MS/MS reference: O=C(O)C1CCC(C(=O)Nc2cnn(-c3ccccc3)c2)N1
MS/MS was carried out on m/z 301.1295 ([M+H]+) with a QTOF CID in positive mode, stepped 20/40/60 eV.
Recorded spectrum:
Big peaks [over 30%]: m/z 301.130 [C15H17N4O3+]; 255.125 [C14H15N4O+]; 160.088 [C9H10N3+]; 114.056 [C5H8NO2+]
Mid-size peaks [5 to 30%]: m/z 188.082 [C10H10N3O+]; 143.061 [C9H7N2+]; 133.077; 116.050; 106.066; 77.039 [C6H5+]; 68.051 [C4H6N+]
Small peaks [up to 5%]: m/z 171.056 [C10H7N2O+]; 104.050
Ion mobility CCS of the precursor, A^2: 172.3
